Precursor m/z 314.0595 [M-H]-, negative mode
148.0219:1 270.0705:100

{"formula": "C15H13N3O3S", "precursor_ion": "C15H12N3O3S-", "fragments": "270.0705 C14H12N3OS-", "neutral_losses": "CO2 (carbon dioxide) to 270.0705", "smiles": "n1cc(C(=O)Nc2ccc3sc(C(=O)O)cc3c2)c(C)n1C", "name": "5-(1,5-dimethyl-1H-pyrazole-4-amido)-1-benzothiophene-2-carboxylic acid", "instrument": "Bruker timsTOF Pro 2", "collision_energy": "20 eV", "ccs": "275.4"}
